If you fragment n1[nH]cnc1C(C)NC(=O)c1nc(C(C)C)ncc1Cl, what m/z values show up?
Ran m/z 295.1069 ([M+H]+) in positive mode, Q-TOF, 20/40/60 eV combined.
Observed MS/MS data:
85.9795 (9)  96.0561 (100) [C4H6N3+]  112.9907 (24) [C4H2ClN2+]  155.0380 (33) [C7H8ClN2+]  157.0535 (3) [C7H10ClN2+]  182.0484 (3) [C8H9ClN3+]  183.0326 (5) [C8H8ClN2O+]  200.0593 (78) [C8H11ClN3O+]  226.0744 (6) [C10H13ClN3O+]  295.1069 (45) [C12H16ClN6O+]
Ion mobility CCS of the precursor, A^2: 171.9
